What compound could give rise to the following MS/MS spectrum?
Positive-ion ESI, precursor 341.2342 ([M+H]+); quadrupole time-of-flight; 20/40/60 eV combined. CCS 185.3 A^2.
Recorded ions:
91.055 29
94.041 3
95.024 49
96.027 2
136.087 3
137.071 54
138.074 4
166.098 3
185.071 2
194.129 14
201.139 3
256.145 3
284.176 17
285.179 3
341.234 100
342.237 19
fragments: 284.176 C17H22N3O+, 194.129 C10H16N3O+, 137.071 C7H9N2O+, 95.024 C4H3N2O+, 91.055 C7H7+
formula: C20H28N4O
rdbe: 9
groups: amide; tertiary amine; benzene ring; imidazole
smiles: C1CCN(Cc2ccccc2)CC(C)N1C(=O)c1cn(C(C)C)cn1
name: 4-benzyl-2-methyl-1-[1-(propan-2-yl)-1H-imidazole-4-carbonyl]-1,4-diazepane
